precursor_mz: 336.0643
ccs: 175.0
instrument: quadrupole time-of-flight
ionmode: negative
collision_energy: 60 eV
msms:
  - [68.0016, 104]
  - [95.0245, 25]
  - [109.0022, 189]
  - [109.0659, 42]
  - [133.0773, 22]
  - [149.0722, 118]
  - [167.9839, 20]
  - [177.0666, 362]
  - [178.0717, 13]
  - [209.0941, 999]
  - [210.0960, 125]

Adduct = [M-H]-
Formula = C12H14F3N3O3S
Smiles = C1(C(=O)OC)CCCC(C(=O)Nc2nnc(C(F)(F)F)s2)C1
Name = methyl 3-{[5-(trifluoromethyl)-1,3,4-thiadiazol-2-yl]carbamoyl}cyclohexane-1-carboxylate
